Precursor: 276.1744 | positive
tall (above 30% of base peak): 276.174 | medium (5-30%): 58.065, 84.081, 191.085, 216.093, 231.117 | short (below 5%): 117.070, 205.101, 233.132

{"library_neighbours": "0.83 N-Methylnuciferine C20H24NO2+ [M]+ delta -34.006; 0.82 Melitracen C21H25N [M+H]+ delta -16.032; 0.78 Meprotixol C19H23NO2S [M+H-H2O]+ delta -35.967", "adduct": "[M+H]+", "formula": "C20H21N", "fragments": "231.117 C18H15+, 191.085 C15H11+, 58.065 C3H8N+", "neutral_losses": "C2H7N (dimethylamine or ethylamine) to 231.117", "diagnostic_ions": "58.065 = dimethyliminium", "class": "Benzenoids / Dibenzocycloheptenes", "groups": "tertiary amine; benzene ring", "smiles": "CN(C)CCC=C1c2ccccc2C=Cc2ccccc21", "name": "cyclobenzaprine", "instrument": "Orbitrap ID-X", "collision_energy": "NCE 20%"}
